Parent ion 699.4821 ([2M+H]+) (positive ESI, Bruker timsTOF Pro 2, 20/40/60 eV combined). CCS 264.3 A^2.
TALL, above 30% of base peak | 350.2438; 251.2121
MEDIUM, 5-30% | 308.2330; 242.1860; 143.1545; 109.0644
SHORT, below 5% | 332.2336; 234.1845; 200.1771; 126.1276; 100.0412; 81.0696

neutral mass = 349.2365
formula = C19H31N3O3
precursor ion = C38H63N6O6+
smiles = N(CC(=O)NCC1CCC(CNC(=O)C2CC23CCC3)CC1)C(C)=O
